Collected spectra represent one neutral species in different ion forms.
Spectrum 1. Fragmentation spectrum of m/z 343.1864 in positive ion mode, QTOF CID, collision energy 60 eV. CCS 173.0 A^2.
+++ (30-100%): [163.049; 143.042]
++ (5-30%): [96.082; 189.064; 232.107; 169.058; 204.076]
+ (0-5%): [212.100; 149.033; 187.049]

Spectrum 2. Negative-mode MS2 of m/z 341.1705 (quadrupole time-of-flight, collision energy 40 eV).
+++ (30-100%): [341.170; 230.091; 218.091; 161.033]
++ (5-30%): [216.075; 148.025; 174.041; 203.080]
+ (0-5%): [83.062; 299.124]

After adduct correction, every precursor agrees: 342.1791 from 343.1864 as [M+H]+, 342.1778 from 341.1705 as [M-H]-.
{"formula": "C15H21F3N6", "fragments": "from the [M-H]- precursor, 230.091 C10H11F3N3-; 218.091 C9H11F3N3-; 216.075 C9H9F3N3-; 161.033 C6H4F3N2-; 148.025 C5H3F3N2-", "smiles": "CC(C)n1ncnc1CN1CCCC(c2ncc(C(F)(F)F)[nH]2)C1", "name": "1-{[1-(propan-2-yl)-1H-1,2,4-triazol-5-yl]methyl}-3-[5-(trifluoromethyl)-1H-imidazol-2-yl]piperidine"}
